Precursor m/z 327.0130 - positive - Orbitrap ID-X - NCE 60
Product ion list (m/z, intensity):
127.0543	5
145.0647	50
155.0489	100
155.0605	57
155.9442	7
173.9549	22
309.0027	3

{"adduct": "[M+H]+", "neutral_mass": "326.0055", "precursor_ion": "C16H12BrN2O+", "fragments": "155.9442 C5H3BrN+; 155.0489 C11H7O+; 127.0543 C10H7+", "formula": "C16H11BrN2O", "rdbe": "12", "groups": "amide; benzene ring; pyridine; aryl bromide", "smiles": "c1ccc2cc(C(=O)Nc3ccc(Br)cn3)ccc2c1"}
